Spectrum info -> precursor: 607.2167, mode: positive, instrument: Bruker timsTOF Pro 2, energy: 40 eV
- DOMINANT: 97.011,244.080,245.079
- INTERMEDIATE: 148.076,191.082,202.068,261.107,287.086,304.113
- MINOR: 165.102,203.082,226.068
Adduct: [2M+H]+
Formula: C15H17N3O2S
Fragments: 191.082 C10H11N2O2+, 148.076 C9H10NO+, 97.011 C5H5S+
Groups: amide, urea, benzene ring, thiophene
Smiles: CC(=O)Nc1cccc(CNC(=O)NCc2cccs2)c1
